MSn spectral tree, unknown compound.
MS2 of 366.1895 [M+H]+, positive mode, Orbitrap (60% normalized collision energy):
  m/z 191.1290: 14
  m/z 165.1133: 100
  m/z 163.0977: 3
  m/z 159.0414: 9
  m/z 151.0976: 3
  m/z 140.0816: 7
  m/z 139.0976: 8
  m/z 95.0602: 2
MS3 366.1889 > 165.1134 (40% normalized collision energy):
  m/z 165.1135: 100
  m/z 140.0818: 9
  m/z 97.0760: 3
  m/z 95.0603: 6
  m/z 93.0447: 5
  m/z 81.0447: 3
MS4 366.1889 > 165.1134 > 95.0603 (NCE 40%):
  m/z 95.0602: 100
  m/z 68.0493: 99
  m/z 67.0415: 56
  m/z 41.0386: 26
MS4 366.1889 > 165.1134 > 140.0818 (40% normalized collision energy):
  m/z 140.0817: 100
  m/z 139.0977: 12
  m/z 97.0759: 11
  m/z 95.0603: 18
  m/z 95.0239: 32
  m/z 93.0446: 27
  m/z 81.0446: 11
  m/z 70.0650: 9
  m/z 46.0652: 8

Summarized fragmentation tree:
C18H23F3N5+ -(C10H10F3N)-> C8H13N4+ -(C3H6N2)-> C5H7N2+
{"formula": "C18H22F3N5", "smiles": "CN(C)c1ccnc(N2CCN(Cc3ccccc3C(F)(F)F)CC2)n1"}
